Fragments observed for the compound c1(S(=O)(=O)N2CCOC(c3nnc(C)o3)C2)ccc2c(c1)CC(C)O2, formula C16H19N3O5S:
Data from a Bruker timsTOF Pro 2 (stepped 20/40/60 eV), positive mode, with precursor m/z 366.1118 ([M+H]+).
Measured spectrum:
Ion m/z | RA
77.039 | 9
79.055 | 12
103.054 | 12
105.070 | 13
111.056 | 3
133.065 | 75
149.060 | 38
161.072 | 6
168.077 | 7
197.028 | 100
232.039 | 6
366.112 | 85
